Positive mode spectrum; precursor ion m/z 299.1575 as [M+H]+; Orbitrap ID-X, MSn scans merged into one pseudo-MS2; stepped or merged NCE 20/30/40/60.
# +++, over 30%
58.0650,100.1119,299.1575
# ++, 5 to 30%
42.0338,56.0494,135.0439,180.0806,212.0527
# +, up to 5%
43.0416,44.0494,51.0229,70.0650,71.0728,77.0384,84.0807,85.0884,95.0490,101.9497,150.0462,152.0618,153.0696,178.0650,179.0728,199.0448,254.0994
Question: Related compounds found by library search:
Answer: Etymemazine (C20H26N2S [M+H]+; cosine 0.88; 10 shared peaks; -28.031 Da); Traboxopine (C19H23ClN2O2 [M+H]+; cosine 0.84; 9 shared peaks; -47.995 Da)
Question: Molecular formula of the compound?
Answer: C18H22N2S
Question: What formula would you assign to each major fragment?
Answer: 212.0527 C13H10NS+, 100.1119 C6H14N+, 58.0650 C3H8N+
Question: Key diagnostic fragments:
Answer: 77.0384 = phenyl; 58.0650 = dimethyliminium
Question: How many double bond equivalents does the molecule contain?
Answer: 9
Question: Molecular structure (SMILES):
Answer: CC(CN(C)C)CN1c2ccccc2Sc2ccccc21
Question: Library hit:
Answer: trimeprazine
